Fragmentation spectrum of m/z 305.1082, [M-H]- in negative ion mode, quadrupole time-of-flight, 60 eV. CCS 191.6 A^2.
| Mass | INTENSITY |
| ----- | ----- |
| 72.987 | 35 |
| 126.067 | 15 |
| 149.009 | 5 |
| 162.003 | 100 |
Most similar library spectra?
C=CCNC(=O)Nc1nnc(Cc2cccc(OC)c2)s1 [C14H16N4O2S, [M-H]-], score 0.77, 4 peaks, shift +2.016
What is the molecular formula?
C14H18N4O2S
rdbe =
8
Report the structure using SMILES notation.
COc1cccc(Cc2nnc(NC(=O)NC(C)C)s2)c1
Which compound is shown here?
1-{5-[(3-methoxyphenyl)methyl]-1,3,4-thiadiazol-2-yl}-3-(propan-2-yl)urea
